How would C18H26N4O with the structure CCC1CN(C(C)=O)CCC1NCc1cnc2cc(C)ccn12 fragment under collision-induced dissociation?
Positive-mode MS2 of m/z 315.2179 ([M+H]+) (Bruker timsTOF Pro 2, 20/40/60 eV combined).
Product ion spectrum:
5 to 30%: m/z 92.049 [C6H6N+]	133.077 [C8H9N2+]
over 30%: m/z 145.077 [C9H9N2+]
